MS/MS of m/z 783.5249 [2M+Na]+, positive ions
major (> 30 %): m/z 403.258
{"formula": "C21H36N2O4", "instrument": "Bruker timsTOF Pro 2", "collision_energy": "60 eV", "ccs": "274.8"}
